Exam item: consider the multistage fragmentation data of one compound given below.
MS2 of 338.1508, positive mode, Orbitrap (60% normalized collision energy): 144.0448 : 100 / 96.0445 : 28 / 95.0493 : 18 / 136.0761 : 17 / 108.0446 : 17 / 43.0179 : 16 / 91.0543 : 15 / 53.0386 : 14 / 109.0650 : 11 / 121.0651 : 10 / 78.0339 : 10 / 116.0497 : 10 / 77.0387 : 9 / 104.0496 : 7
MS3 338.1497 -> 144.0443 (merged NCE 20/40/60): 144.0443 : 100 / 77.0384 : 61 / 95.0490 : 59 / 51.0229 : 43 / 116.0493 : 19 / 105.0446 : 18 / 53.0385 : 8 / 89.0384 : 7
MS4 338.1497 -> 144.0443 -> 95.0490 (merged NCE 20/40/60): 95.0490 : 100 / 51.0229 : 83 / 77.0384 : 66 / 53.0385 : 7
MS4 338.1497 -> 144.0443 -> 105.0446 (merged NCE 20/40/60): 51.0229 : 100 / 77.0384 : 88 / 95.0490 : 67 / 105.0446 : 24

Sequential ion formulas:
C19H20N3O3+ -(C10H14N2O2)-> C9H6NO+
Q: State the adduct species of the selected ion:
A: [M+H]+
Q: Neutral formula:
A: C19H19N3O3
Q: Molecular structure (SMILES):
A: C(=O)(NN=C(CC)c1ccc(C)o1)c1c(-c2ccccc2)noc1C
